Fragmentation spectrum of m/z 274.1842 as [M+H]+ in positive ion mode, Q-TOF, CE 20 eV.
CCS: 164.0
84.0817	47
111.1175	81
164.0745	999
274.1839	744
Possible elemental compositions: C12H21F2N5 (+1.5 ppm), C14H27NO2S (+2.5 ppm), C9H22F3N5O (-2.6 ppm). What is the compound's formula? C14H27NO2S. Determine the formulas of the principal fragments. 164.0745 C6H14NO2S+, 111.1175 C8H15+, 84.0817 C5H10N+. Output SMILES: CCC1CCC(N(CCS(C)(=O)=O)C2CC2)CC1.
